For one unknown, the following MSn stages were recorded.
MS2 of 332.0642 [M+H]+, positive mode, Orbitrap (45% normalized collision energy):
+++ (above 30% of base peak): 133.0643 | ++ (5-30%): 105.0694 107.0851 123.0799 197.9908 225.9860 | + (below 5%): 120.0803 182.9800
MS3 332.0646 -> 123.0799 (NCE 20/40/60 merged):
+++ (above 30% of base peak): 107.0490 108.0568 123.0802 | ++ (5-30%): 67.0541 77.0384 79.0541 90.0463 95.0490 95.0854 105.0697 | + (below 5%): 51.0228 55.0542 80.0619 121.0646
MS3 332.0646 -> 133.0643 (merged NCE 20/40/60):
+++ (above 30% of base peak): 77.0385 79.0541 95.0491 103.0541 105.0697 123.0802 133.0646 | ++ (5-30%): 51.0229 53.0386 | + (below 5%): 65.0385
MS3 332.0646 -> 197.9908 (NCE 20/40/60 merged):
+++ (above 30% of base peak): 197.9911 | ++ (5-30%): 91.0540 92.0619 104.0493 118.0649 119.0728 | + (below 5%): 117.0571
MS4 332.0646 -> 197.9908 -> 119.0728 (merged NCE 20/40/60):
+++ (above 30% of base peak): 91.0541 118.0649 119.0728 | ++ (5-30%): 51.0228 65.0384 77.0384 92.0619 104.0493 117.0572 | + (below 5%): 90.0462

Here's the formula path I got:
C17H19BrNO+ -(C8H10BrN)-> C9H9O+
C17H19BrNO+ -(C9H10O)-> C8H9BrN+ -(Br)-> C8H9N+
Formula: C17H18BrNO
What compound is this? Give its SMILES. Cc1cc(C)cc(C(=O)Nc2c(C)cc(Br)cc2C)c1
